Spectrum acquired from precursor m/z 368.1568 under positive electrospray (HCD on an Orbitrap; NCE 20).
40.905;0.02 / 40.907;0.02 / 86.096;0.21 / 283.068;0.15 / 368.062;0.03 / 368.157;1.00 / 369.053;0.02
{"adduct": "[M+H]+", "candidate_formulas": "C21H19F2N3O (-0.3 ppm), C13H23F2N5O3S (+1.5 ppm), C10H22ClN9O4 (+3.3 ppm); 39 CHNOPSFCl formulas within 5 ppm", "formula": "C21H19F2N3O", "fragments": "283.068 C16H9F2N2O+; 86.096 C5H12N+", "smiles": "O=C(c1cnc2ccc(F)cc2c1Nc1cccc(F)c1)N1CCCCC1"}
